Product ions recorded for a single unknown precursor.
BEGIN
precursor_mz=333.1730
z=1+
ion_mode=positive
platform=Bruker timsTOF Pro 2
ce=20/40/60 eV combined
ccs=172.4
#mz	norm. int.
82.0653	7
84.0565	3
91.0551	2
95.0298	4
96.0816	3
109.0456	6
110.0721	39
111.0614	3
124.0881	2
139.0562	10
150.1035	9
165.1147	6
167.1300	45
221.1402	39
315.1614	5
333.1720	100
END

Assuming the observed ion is [M+H]+, M is 333.1730 - 1.0073 = 332.1657 Da.
10 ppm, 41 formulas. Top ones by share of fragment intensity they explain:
C10H21FN10S +0.6 ppm, 97%
C14H22F2N4O3 -0.8 ppm, 100%
C15H26FN2O3P -2.4 ppm, 97%
C17H21FN4O2 +2.6 ppm, 100%
C10H18F2N10O +7.3 ppm, 100%
Coverage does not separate C17H21FN4O2 from C14H22F2N4O3; the formula is C17H21FN4O2 (+2.6 ppm, RDBE 9).
Product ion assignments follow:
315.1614 C17H20FN4O+, loss of water (H2O)
221.1402 C11H17N4O+, loss of C6H5FO
139.0562 C8H8FO+, loss of C9H14N4O
109.0456 C7H6F+, loss of C10H16N4O2; fluorobenzyl
95.0298 C6H4F+, loss of C11H18N4O2
84.0565 C3H6N3+, loss of C14H16FNO2
82.0653 C5H8N+, loss of C12H14FN3O2
Here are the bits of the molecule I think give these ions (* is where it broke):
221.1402 *C(C)C(=O)N1CCC(c2nncn2C)CC1
139.0562 *C(C)Oc1cccc(F)c1
95.0298 *c1cccc(F)c1
84.0565 *c1nncn1C
Structure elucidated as CC(Oc1cccc(F)c1)C(=O)N1CCC(c2nncn2C)CC1; its formula is C17H21FN4O2.
